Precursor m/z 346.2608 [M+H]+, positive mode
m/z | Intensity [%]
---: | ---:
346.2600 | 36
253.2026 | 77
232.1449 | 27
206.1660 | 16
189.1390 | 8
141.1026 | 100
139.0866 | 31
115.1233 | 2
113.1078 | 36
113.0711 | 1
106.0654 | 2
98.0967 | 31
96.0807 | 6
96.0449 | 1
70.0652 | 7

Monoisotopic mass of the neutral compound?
345.2529
Predicted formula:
C19H31N5O
Give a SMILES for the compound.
CN1CCC(NC(=O)NC2CCN(CCc3ccncc3)CC2)CC1
Which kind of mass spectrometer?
Bruker timsTOF Pro 2
Energy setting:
stepped 20/40/60 eV
Collision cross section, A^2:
183.2
